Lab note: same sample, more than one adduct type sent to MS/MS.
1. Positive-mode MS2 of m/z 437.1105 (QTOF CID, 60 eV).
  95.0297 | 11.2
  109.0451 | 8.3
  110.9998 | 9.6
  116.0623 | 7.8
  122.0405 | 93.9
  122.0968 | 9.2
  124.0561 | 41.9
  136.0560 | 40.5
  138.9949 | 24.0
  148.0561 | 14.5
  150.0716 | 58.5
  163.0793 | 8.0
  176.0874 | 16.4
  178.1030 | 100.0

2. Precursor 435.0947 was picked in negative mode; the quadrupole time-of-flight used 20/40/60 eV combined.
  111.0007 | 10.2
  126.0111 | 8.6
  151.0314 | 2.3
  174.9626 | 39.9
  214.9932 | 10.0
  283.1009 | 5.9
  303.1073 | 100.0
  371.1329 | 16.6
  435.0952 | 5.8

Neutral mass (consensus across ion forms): 436.1032 from 437.1105 as [M+H]+, 436.1020 from 435.0947 as [M-H]-
Formula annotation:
C21H22ClFN2O3S
Identify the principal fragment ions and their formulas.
from the [M+H]+ precursor, 178.1030 C11H13FN+, 150.0716 C9H9FN+, 136.0560 C8H7FN+, 124.0561 C7H7FN+, 122.0405 C7H5FN+
Write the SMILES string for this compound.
O=C(NC1CCCN(c2ccccc2F)C1)C1(S(=O)(=O)c2ccc(Cl)cc2)CC1
